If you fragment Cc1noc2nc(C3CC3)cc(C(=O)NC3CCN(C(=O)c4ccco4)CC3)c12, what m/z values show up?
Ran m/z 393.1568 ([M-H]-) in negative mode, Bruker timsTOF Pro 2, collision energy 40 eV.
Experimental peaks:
    90.035 = 0.07 C6H4N-
    102.034 = 0.04 C7H4N-
    103.043 = 0.04 C7H5N-
    104.050 = 0.03 C7H6N-
    132.045 = 1.00 C8H6NO-
    146.061 = 0.15 C9H8NO-
    173.072 = 0.16 C10H9N2O-
    216.077 = 0.06 C11H10N3O2-
Ion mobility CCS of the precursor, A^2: 203.8
